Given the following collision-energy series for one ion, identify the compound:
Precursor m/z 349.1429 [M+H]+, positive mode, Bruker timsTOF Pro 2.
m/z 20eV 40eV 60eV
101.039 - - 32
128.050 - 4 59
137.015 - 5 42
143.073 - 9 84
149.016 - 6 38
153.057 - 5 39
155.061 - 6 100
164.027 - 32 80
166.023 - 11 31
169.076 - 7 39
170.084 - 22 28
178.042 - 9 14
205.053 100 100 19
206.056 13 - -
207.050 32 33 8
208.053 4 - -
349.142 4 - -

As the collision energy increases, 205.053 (C11H10ClN2+) gives way to 155.061 (C10H7N2+) as the dominant ion.
FORMULA	C17H21ClN4O2
SMILES	CC1CN(Cc2cn(C)nc2-c2ccccc2Cl)CC(C(N)=O)O1
NAME	(6R)-4-{[3-(2-chlorophenyl)-1-methyl-1H-pyrazol-4-yl]methyl}-6-methylmorpholine-2-carboxamide
